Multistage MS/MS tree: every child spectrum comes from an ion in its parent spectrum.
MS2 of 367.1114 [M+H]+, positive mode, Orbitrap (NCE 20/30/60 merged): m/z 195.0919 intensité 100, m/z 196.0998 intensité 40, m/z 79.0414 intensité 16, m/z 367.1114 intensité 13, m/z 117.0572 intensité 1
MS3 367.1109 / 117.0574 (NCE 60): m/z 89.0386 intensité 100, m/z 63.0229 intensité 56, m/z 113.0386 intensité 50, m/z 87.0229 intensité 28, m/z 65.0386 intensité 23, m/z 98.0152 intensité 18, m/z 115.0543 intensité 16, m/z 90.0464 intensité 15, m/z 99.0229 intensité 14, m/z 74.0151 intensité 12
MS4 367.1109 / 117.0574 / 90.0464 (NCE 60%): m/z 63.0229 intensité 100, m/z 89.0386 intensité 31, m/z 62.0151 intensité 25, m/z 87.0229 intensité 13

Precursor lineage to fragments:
C20H19N2O3S+, minus C12H12NO3S gives C8H7N+, minus CHN gives C7H6+
formula: C20H18N2O3S
smiles: COc1ccc(S(=O)(=O)Nc2ccccc2C=Cc2ccncc2)cc1
